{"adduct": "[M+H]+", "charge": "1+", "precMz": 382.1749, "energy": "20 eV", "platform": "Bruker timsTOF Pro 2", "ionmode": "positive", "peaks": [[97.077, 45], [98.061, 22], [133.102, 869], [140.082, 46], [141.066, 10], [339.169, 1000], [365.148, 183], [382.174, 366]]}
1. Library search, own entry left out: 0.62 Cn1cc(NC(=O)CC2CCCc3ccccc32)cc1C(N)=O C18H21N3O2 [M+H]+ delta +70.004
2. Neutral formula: C19H22F3N3O2
3. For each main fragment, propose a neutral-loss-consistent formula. 365.148 C19H20F3N2O2+, 339.169 C18H22F3N2O+, 140.082 C6H10N3O+, 133.102 C10H13+, 97.077 C5H9N2+
4. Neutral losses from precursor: H3N (ammonia) to 365.148, CHNO (isocyanic acid) to 339.169
5. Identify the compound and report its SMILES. Cc1cc(C)c(CC(C(=O)Nc2cc(C(N)=O)n(C)c2)C(F)(F)F)c(C)c1
